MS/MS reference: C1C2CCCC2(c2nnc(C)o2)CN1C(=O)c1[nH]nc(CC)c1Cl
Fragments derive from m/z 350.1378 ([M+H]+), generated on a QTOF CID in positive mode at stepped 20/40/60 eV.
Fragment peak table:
s (30-100%): m/z 350.139 / 194.129 / 157.017
m (5-30%): m/z 165.103 / 151.087
w (0-5%): m/z 152.119 / 141.993 / 135.045 / 110.097
CCS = 181.7
